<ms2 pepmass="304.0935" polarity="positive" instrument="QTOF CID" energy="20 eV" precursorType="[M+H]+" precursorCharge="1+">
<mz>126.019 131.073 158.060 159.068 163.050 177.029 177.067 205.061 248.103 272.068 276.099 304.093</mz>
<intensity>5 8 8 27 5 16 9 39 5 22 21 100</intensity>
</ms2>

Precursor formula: C14H14N3O5+
Note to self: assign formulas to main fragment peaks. 276.099 C13H14N3O4+, 272.068 C13H10N3O4+, 205.061 C10H9N2O3+, 177.067 C9H9N2O2+, 177.029 C8H5N2O3+, 159.068 C10H9NO+, 158.060 C10H8NO+, 131.073 C9H9N+
Propose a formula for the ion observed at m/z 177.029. C8H5N2O3+
Parent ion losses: CO (carbon monoxide) to 276.099, CH4O (methanol) to 272.068
From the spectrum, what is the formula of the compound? C14H13N3O5
Calculate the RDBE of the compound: 10
Translate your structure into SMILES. COc1cc(C(=O)N2CCCc3ccc([N+](=O)[O-])cc32)on1
